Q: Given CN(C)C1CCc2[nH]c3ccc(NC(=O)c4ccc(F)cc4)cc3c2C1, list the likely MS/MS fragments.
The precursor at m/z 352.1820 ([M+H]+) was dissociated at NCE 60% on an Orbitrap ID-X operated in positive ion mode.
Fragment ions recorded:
113.0396  0.02,
123.0239  1.00,
158.0964  0.02,
167.0731  0.05,
168.0809  0.19,
183.0919  0.12,
184.0761  0.04,
184.0996  0.06,
186.0916  0.14,
289.1148  0.04,
307.1252  0.15
